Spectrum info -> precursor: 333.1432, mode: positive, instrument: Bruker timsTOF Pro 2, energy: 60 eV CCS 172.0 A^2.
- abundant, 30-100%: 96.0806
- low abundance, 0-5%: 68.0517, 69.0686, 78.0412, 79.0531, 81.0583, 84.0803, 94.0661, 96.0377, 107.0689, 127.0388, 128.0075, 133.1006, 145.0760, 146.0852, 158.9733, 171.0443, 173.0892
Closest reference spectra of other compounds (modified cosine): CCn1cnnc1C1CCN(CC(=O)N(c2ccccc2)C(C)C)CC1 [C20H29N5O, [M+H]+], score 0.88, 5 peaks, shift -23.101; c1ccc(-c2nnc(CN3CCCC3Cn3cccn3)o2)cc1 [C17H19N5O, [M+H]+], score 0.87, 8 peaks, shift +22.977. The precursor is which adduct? [M+Na]+. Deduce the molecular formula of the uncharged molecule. C16H18N6O. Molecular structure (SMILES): c1ccc(-c2noc(CN3CCCC3Cn3cccn3)n2)nc1.
